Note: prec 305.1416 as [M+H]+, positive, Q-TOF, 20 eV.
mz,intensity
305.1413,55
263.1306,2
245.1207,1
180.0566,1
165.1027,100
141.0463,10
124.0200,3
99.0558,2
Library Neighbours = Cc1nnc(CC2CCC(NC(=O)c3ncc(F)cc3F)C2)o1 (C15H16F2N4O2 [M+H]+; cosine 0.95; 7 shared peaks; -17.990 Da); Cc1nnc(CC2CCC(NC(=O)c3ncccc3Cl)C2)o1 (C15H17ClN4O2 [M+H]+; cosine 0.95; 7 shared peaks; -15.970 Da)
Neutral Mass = 304.1336
Candidate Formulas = C7H19ClF2N8O (+1.6 ppm), C15H17FN4O2 (+2.5 ppm), C9H19F3N4O4 (-5.0 ppm), C7H22ClFN8S (-5.7 ppm), C10H17F5N4O (+6.8 ppm); 33 CHNOPSFCl formulas within 10 ppm
Formula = C15H17FN4O2
Precursor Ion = C15H18FN4O2+
Rdbe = 9
Name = 3-fluoro-N-[(1S,3R)-3-[(5-methyl-1,3,4-oxadiazol-2-yl)methyl]cyclopentyl]pyridine-2-carboxamide
Smiles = O=C(NC1CCC(Cc2nnc(C)o2)C1)c1ncccc1F
